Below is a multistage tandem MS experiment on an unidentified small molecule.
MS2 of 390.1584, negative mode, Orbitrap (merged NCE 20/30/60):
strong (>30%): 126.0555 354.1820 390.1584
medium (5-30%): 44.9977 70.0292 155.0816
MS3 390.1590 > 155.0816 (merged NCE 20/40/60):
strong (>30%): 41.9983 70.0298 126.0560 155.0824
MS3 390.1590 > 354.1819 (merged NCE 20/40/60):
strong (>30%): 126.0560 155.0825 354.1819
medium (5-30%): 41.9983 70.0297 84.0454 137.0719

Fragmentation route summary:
C20H25ClN3O3- -(C13H14ClNO)-> C7H11N2O2-
C20H25ClN3O3- -(ClH)-> C20H24N3O3-
Adduct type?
[M+Cl]-
Candidate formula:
C20H25N3O3
Inferred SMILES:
C1(c2ccccc2)CC1N1CC(NC(=O)C2(C)CCC(=O)NC2)CC1=O
